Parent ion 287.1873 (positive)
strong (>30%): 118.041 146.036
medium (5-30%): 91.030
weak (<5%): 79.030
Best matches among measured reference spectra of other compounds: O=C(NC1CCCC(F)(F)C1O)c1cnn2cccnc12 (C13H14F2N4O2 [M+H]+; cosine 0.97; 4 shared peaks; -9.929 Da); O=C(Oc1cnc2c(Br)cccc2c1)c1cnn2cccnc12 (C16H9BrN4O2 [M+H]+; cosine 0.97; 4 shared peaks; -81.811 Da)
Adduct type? [M+H]+
Q: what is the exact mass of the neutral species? 286.1794
What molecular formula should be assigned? C16H22N4O
Enter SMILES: CN(C(=O)c1cnn2cccnc12)C1CCCCCCC1
MS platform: Bruker timsTOF Pro 2
Collision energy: 60 eV
Collision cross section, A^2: 167.4
